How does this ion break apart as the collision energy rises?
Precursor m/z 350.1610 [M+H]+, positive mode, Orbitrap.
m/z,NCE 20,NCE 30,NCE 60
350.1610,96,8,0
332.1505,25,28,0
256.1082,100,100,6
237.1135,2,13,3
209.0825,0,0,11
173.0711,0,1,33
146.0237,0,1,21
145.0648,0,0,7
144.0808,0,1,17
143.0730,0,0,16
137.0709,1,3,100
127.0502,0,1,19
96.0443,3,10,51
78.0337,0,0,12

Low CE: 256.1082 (C14H14N3O2+) most intense. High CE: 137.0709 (C7H9N2O+) most intense.
1. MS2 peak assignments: 332.1505 C19H18N5O+, 256.1082 C14H14N3O2+, 237.1135 C14H13N4+, 209.0825 C12H9N4+, 146.0237 C8H4NO2+, 137.0709 C7H9N2O+, 78.0337 C5H4N+
2. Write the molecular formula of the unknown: C19H19N5O2
3. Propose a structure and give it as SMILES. c1c(NC(=O)c2cc(C)nn2CC)cccc1C(=O)Nc1ccccn1
